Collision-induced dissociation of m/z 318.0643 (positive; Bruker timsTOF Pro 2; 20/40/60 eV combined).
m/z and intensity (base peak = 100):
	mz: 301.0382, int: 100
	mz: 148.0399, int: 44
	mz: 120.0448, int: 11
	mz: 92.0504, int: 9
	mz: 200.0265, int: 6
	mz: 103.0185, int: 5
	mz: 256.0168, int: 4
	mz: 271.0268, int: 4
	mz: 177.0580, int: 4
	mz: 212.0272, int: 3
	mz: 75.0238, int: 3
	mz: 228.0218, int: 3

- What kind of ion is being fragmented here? [M+H]+
- Formula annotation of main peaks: 301.0382 C15H10ClN2O3+, 148.0399 C8H6NO2+, 120.0448 C7H6NO+
- What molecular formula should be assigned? C15H12ClN3O3
- Please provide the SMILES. NC(=O)c1cccc(C(=O)Nc2ccc(Cl)c(C(N)=O)c2)c1
